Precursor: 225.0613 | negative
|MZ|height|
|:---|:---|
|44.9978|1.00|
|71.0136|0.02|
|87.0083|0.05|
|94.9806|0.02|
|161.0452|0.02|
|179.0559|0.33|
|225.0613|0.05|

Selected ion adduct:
[M+HCOO]-
Candidate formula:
C6H12O6
Identify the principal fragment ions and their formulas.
179.0559 C6H11O6-; 87.0083 C3H3O3-
Degree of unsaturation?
1
Natural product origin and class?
Carbohydrates; Polyols
Predicted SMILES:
OC1C(O)C(O)C(O)C(O)C1O
So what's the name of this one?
inositol
MS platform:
Orbitrap ID-X
Which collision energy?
NCE 15/20/60 merged
